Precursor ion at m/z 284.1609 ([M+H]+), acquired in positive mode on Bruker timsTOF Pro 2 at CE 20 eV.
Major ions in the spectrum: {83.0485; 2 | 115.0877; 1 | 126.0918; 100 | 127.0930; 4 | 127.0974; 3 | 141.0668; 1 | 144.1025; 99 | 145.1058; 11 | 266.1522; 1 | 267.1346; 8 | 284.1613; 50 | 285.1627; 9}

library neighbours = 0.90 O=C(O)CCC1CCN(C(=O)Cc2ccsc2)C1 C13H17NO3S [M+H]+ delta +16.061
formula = C13H21N3O4
neutral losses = H3N (ammonia) to 267.1346
smiles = NC(=O)C1CC(NC(=O)N2CCCC(CC(=O)O)C2)C1
